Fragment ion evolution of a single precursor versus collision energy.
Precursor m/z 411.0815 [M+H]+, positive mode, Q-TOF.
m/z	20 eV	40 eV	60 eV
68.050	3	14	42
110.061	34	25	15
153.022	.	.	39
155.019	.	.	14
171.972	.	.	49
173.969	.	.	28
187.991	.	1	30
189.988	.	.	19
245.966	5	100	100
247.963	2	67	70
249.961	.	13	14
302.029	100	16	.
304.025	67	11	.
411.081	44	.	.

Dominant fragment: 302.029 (C12H14Cl2N3S+) at low energy, 245.966 (C8H6Cl2N3S+) at high energy.
FRAGMENTS	302.029 C12H14Cl2N3S+; 245.966 C8H6Cl2N3S+; 187.991 C8H2N3OS+; 110.061 C6H8NO+; 68.050 C4H6N+
FORMULA	C18H20Cl2N4OS
SMILES	c1(C)onc(C)c1CSc1nnc(-c2ccc(Cl)cc2Cl)n1CC(C)C
NAME	3-(2,4-dichlorophenyl)-5-{[(3,5-dimethyl-1,2-oxazol-4-yl)methyl]sulfanyl}-4-(2-methylpropyl)-4H-1,2,4-triazole
